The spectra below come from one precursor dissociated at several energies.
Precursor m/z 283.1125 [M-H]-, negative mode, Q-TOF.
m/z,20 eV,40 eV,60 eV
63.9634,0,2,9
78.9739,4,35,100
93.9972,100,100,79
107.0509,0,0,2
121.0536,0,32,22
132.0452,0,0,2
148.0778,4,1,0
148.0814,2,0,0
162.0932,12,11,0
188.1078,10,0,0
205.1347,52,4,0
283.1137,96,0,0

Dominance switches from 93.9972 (CH4NO2S-) to 78.9739 (HNO2S-) across the collision energy range.
{"fragments": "205.1347 C12H17N2O-, 188.1078 C12H14NO-, 162.0932 C10H12NO-, 121.0536 C7H7NO-, 93.9972 CH4NO2S-, 78.9739 HNO2S-", "formula": "C13H20N2O3S", "smiles": "Cc1ccc2c(c1)OC(C)CN2CCNS(C)(=O)=O"}
